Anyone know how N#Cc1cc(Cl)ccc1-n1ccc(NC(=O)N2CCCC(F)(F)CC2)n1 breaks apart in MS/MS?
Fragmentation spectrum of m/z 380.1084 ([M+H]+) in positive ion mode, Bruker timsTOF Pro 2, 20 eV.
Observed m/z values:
mz,intensity
99.061,3
136.094,5
142.067,8
162.073,59
245.023,100
380.109,59
Collision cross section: 188.6
